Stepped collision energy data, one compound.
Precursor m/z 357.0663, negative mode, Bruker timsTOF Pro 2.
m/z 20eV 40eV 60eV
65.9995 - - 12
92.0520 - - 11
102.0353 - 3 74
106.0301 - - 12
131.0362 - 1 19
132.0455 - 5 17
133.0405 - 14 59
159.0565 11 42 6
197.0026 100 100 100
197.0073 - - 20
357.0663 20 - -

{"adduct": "[M-H]-", "fragments": "197.0026 C7H5N2O3S-, 159.0565 C9H7N2O-, 132.0455 C8H6NO-, 102.0353 C7H4N-, 92.0520 C6H6N-", "formula": "C16H14N4O4S", "smiles": "NS(=O)(=O)c1ccc(NC(=O)Cc2n[nH]c(=O)c3ccccc23)cc1"}
